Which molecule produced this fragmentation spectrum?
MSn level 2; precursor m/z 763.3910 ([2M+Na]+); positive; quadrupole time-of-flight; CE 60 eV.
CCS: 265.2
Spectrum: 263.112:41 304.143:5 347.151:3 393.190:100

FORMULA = C20H26N4O3
RDBE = 10
GROUPS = amide, carbamate, benzene ring, pyrazole
SMILES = CCOC(=O)NCCC(=O)Nc1c(C)cnn1C1CCCc2ccccc21
NAME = ethyl N-(2-{[4-methyl-1-(1,2,3,4-tetrahydronaphthalen-1-yl)-1H-pyrazol-5-yl]carbamoyl}ethyl)carbamate
